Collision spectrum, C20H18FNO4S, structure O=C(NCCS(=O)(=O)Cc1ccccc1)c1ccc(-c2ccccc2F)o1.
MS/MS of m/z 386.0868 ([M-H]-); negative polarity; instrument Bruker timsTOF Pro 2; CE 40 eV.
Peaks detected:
{"MZ": [63.9639,77.9796,155.0169,155.0229],
 "abundance": [100,13,23,5],
 "ann": ["O2S-","","C7H7O2S-",""]}
